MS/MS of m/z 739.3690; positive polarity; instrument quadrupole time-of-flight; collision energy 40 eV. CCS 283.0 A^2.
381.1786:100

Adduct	[2M+Na]+
Neutral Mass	358.1893
Formula	C20H26N2O4
Precursor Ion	C40H52N4NaO8+
